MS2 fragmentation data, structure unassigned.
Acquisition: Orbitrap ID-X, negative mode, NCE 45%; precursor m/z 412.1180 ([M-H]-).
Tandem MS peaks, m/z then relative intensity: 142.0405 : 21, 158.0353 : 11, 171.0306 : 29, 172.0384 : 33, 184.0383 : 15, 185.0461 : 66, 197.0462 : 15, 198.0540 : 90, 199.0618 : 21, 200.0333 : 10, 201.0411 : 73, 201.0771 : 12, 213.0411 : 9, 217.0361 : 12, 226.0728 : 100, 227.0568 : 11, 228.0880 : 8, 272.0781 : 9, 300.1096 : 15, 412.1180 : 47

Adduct [M-H]- -> M = 412.1180 + 1.0073 = 413.1253 Da
89 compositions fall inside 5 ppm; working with C20H20ClN5O3 (-0.5 ppm; RDBE 13).
MS2 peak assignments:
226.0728 C11H8N5O-, loss of C9H11ClO2
201.0411 C9H5N4O2-, loss of C11H14ClNO
199.0618 C10H7N4O-, loss of C10H12ClNO2
185.0461 C9H5N4O-, loss of C11H14ClNO2
171.0306 C8H3N4O-, loss of C12H16ClNO2
With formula C20H20ClN5O3, the structure that explains the spectrum is CC(c1ccccc1Cl)N1CCN(c2cc3nc[nH]c(=O)c3cc2[N+](=O)[O-])CC1.
